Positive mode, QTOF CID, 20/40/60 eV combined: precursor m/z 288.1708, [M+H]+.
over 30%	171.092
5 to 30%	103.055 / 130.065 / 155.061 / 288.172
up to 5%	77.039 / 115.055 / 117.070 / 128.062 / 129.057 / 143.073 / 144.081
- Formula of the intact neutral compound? C16H21N3O2
- Structure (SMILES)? Cn1cc(-c2cccc(CNC3(CO)CCOC3)c2)cn1
- Name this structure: [3-({[3-(1-methyl-1H-pyrazol-4-yl)phenyl]methyl}amino)oxolan-3-yl]methanol
